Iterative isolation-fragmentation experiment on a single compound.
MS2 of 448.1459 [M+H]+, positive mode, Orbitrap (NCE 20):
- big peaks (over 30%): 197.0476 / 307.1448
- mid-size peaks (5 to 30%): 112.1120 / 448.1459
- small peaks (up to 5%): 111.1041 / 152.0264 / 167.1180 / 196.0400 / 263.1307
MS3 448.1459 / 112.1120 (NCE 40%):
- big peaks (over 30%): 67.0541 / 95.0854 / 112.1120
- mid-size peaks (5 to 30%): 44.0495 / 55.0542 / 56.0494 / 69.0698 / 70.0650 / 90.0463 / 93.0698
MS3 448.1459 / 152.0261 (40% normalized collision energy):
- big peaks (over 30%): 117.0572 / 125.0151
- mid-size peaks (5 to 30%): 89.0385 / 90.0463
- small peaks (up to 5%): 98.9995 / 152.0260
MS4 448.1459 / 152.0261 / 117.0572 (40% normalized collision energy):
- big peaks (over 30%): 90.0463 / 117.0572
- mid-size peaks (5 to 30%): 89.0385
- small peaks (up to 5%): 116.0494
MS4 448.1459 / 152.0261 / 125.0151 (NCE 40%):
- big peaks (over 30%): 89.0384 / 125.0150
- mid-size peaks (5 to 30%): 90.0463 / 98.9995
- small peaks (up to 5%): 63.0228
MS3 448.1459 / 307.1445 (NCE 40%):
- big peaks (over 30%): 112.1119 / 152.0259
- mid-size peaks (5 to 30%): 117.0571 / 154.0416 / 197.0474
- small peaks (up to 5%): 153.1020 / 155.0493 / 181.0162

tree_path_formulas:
C22H27ClN3O3S+, minus C15H13ClN2O3S gives C7H14N+
C22H27ClN3O3S+, minus C14H20N2O3S gives C8H7ClN+, minus Cl gives C8H7N+
C22H27ClN3O3S+, minus C14H20N2O3S gives C8H7ClN+, minus CHN gives C7H6Cl+
1. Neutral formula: C22H26ClN3O3S
2. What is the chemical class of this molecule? Sulfanilides
3. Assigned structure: Cc1cc(Cl)ccc1N(CC(=O)NN=C1CCCCCC1)S(=O)(=O)c1ccccc1
